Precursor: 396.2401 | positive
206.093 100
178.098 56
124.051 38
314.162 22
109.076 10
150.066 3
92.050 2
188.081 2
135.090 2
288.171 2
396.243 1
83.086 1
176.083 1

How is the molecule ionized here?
[M+H]+
Assigned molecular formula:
C22H29N5O2
Key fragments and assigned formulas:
314.162 C16H20N5O2+; 206.093 C10H12N3O2+; 178.098 C9H12N3O+; 150.066 C7H8N3O+; 124.051 C5H6N3O+; 109.076 C6H9N2+
Which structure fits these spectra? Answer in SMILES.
C1CN(c2cncc(OCC3CCCC3)n2)CCC1C(=O)NCc1cccnc1
Which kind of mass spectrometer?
Bruker timsTOF Pro 2
Energy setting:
40 eV
CCS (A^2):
194.3
